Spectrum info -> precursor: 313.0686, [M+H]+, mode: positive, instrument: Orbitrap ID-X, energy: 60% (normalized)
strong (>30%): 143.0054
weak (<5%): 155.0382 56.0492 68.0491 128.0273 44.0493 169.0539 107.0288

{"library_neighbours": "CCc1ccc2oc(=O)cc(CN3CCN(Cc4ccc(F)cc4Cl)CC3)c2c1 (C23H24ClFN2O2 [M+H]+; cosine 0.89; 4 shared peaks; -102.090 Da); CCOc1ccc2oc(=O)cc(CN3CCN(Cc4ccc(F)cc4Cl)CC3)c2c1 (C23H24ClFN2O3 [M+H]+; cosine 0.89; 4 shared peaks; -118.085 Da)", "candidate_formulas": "C13H14ClFN4S (+0.5 ppm), C10H15ClF2N4OS (-3.2 ppm), C10H12ClF3N4O2 (+4.0 ppm), C18H10F2O3 (+4.9 ppm); 37 CHNOPSFCl formulas within 5 ppm", "formula": "C13H14ClFN4S", "smiles": "Fc1cccc(Cl)c1CN1CCN(c2cnsn2)CC1", "name": "1-[(2-chloro-6-fluorophenyl)methyl]-4-(1,2,5-thiadiazol-3-yl)piperazine"}
